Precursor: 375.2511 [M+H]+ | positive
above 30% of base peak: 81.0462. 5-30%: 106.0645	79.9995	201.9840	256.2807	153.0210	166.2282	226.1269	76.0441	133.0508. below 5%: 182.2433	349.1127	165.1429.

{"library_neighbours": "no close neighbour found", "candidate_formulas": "C19H30N6O2 (+2.1 ppm), C17H35N4O3P (-2.3 ppm), C20H35FO5 (-8.1 ppm), C24H30N4 (-8.6 ppm); 31 CHNOPSFCl formulas within 10 ppm", "formula": "C19H30N6O2", "fragments": "106.0645 C7H8N+; 81.0462 C4H5N2+", "smiles": "Cc1noc(C)c1CNC(=O)N1CCN(Cc2cnn(C(C)(C)C)c2)CC1", "instrument": "Bruker timsTOF Pro 2", "collision_energy": "60 eV", "ccs": "271.4"}
